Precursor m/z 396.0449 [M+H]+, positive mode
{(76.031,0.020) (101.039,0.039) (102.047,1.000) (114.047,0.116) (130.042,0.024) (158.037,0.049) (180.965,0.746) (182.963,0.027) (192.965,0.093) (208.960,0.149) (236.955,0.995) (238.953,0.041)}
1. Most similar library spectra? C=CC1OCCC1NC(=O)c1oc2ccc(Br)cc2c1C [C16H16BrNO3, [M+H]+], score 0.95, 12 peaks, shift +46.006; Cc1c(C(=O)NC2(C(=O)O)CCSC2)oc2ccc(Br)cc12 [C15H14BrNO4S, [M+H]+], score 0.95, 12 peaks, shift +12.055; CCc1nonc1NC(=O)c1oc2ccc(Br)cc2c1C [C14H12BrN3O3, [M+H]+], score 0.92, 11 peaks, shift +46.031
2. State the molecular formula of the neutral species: C17H18BrNO5
3. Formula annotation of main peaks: 236.955 C10H6BrO2+; 208.960 C9H6BrO+; 192.965 C9H6Br+; 180.965 C8H6Br+; 158.037 C10H6O2+; 114.047 C9H6+; 102.047 C8H6+; 101.039 C8H5+
4. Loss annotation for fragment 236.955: C7H13NO3
5. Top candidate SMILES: COC(=O)C1CN(C(=O)c2oc3ccc(Br)cc3c2C)CC(C)O1
6. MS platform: Bruker timsTOF Pro 2
7. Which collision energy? 60 eV
8. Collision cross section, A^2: 183.6
